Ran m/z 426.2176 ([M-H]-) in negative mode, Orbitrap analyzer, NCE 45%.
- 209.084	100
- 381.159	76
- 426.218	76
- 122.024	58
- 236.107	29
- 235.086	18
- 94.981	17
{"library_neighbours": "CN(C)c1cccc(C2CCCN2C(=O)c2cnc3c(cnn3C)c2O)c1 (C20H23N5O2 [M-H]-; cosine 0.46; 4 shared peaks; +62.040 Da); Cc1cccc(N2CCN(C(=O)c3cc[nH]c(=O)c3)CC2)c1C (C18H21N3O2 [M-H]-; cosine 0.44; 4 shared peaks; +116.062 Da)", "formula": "C27H29N3O2", "smiles": "Cc1ccccc1C(=O)Nc1ccc(C(=O)N2CCCC(N(C)C)c3ccccc32)cc1", "name": "Mozavaptan"}
